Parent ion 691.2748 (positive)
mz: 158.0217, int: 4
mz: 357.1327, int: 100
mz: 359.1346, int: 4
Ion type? [2M+Na]+. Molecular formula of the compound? C19H18N4O2. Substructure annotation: amide; benzene ring; pyridine; pyrimidine. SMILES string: Cc1ccc(C(=O)NC(C)c2ccc(-c3cncnc3)cc2)c(=O)[nH]1. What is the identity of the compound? 6-methyl-2-oxo-N-{1-[4-(pyrimidin-5-yl)phenyl]ethyl}-1,2-dihydropyridine-3-carboxamide. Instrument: Bruker timsTOF Pro 2. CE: 20/40/60 eV combined. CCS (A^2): 253.6.
